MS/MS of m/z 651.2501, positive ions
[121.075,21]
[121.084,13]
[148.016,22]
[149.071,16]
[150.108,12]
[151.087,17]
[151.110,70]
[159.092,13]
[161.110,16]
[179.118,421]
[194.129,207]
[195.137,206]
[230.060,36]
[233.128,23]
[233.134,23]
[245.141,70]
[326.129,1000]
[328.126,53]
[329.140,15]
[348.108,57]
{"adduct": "[2M+H]+", "formula": "C13H19N5O3S", "smiles": "CCn1cc(C2OCCCC2NS(=O)(=O)c2ncc[nH]2)cn1", "instrument": "Bruker timsTOF Pro 2", "collision_energy": "stepped 20/40/60 eV", "ccs": "238.2"}
